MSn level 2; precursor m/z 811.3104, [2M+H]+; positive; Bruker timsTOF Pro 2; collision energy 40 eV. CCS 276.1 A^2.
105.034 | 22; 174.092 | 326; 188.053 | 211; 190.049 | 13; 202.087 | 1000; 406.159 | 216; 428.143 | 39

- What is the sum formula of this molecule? C23H23N3O2S
- Marker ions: 105.034 = benzoyl
- What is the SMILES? Cc1nc(-c2ccc(CNC(=O)C3CCCN3C(=O)c3ccccc3)cc2)cs1
